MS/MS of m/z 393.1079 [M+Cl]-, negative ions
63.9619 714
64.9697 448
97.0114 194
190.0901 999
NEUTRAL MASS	358.1385
FORMULA	C16H26N2O3S2
SMILES	CC(=O)NCCc1ccc(S(=O)(=O)NC2CCCCCCC2)s1
INSTRUMENT	Orbitrap ID-X
COLLISION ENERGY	NCE 60%
